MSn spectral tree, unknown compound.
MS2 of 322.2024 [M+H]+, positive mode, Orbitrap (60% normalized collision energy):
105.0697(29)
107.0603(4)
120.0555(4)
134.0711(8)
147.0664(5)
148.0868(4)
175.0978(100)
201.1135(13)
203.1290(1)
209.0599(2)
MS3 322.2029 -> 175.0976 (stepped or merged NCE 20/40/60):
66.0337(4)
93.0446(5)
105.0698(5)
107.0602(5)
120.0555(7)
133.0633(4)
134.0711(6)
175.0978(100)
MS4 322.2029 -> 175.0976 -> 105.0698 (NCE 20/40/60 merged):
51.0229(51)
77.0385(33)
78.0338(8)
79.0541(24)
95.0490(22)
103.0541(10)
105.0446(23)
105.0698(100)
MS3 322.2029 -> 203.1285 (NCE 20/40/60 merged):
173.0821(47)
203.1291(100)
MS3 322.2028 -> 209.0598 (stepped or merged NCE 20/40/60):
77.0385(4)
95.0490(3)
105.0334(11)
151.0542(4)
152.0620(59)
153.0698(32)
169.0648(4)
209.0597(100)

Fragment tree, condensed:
C19H24N5+ -(C10H13N)-> C9H11N4+ -(CH2N4)-> C8H9+
C19H24N5+ -(C8H9N)-> C11H15N4+
Formula: C19H23N5
Smiles: Cc1cc2c(N3CCN(CCc4ccccc4)CC3)nccn2n1
